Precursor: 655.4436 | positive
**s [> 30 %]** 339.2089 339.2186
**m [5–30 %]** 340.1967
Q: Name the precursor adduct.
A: [2M+Na]+
Q: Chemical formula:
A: C18H28N4O
Q: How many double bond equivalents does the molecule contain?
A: 7
Q: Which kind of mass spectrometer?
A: Bruker timsTOF Pro 2
Q: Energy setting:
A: 40 eV
Q: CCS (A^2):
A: 265.2
